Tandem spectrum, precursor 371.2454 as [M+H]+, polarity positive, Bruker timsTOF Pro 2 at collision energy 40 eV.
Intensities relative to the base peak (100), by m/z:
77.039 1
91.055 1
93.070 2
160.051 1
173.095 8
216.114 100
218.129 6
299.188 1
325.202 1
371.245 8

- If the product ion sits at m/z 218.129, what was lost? C9H15NO
- Identify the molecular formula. C21H30N4O2
- Compute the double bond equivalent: 9
- What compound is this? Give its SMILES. CCOC1CC2(CCN(C(=O)c3cnc4c(c3)c(C(C)(C)C)nn4C)C2)C1
